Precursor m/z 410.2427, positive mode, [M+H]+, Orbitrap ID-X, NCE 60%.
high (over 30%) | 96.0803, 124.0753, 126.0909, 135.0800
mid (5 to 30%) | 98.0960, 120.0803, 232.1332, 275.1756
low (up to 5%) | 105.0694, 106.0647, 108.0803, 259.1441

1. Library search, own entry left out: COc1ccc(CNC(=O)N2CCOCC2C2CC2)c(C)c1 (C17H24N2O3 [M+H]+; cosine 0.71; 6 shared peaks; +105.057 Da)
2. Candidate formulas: C21H35ClF3NO (-1.2 ppm), C14H29F2N9O3 (-1.8 ppm), C24H31N3O3 (-2.7 ppm), C20H27N9O (+3.8 ppm), C19H34F3N3OS (-5.0 ppm); 30 CHNOPSFCl formulas within 5 ppm
3. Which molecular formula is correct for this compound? C24H31N3O3
4. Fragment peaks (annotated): 135.0800 C9H11O+; 124.0753 C7H10NO+; 96.0803 C6H10N+
5. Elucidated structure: c1cc(OC)ccc1CCNC(=O)C1CCN(CC(=O)Nc2ccc(C)cc2)CC1
